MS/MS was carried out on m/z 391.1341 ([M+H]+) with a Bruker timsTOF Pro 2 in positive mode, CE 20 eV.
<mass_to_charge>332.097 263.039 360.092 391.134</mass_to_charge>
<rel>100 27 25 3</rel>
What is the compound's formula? C19H20ClFN4O2. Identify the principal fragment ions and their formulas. 360.092 C18H16ClFN3O2+; 332.097 C17H16ClFN3O+; 263.039 C13H9ClFN2O+. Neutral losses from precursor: CH5N (methylamine) to 360.092. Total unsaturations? 11. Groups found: amide; benzene ring; pyrrolidine; pyrazole; aryl fluoride; aryl chloride. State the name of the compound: 1-[1-(4-chloro-2-fluorophenyl)-1H,4H,5H,6H-cyclopenta[c]pyrazole-3-carbonyl]-N-methylpyrrolidine-2-carboxamide. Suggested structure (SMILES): CNC(=O)C1CCCN1C(=O)c1nn(-c2ccc(Cl)cc2F)c2c1CCC2.
